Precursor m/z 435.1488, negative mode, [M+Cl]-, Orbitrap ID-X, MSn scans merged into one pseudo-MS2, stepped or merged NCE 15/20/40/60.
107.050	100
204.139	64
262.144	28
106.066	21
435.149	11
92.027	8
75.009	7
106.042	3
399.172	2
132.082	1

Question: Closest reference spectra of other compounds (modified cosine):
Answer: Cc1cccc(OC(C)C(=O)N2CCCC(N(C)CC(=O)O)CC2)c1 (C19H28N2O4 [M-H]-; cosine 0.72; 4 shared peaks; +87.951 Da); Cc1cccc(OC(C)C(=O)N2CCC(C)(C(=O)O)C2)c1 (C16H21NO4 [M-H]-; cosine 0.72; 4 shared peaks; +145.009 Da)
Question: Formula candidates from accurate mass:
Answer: C18H30ClN4O2P (-0.2 ppm), C14H26F6N2O4 (-0.7 ppm), C22H25FN2O4 (-1.1 ppm), C19H25N6O2P (+4.3 ppm); 53 CHNOPSFCl formulas within 5 ppm
Question: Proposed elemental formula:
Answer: C22H25FN2O4
Question: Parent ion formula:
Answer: C22H25ClFN2O4-
Question: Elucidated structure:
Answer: Cc1cccc(OCC(=O)NC2CCCC(OC(=O)Nc3ccc(F)cc3)C2)c1
